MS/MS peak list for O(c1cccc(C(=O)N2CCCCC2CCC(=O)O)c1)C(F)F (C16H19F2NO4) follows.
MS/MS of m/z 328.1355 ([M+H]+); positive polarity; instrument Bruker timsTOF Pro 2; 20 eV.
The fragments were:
strong (>30%): 171.026 [C8H5F2O2+]
medium (5-30%): 328.137 [C16H20F2NO4+] 140.108 [C8H14NO+] 310.125 [C16H18F2NO3+]
CCS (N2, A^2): 170.6
